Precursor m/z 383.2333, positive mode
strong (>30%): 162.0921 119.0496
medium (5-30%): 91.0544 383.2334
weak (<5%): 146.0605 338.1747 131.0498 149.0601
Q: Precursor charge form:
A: [M+H]+
Q: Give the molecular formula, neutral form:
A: C23H30N2O3
Q: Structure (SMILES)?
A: CCOc1cc2c(cc1OCC)CN(C(=O)c1ccccc1CN(C)C)CC2
Q: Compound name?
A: {[2-(6,7-diethoxy-1,2,3,4-tetrahydroisoquinoline-2-carbonyl)phenyl]methyl}dimethylamine
Q: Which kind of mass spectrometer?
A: Bruker timsTOF Pro 2
Q: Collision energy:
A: stepped 20/40/60 eV
Q: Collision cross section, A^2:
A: 200.8
